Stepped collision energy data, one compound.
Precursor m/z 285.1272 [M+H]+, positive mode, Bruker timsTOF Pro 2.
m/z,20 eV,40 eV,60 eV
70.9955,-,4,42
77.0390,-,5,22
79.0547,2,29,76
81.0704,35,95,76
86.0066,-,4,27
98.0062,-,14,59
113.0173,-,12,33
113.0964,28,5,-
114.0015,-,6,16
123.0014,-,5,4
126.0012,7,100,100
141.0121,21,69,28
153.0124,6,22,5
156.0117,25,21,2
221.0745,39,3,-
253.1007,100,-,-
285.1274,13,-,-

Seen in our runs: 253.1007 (C12H17N2O2S+) tops the low-energy scan, 126.0012 (C5H4NOS+) tops the high-energy scan.
- MolecularFormula: C13H20N2O3S
- Which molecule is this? N-(2-methoxycyclohexyl)-4-(methoxymethyl)-1,3-thiazole-5-carboxamide
- Structure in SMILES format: COCc1ncsc1C(=O)NC1CCCCC1OC
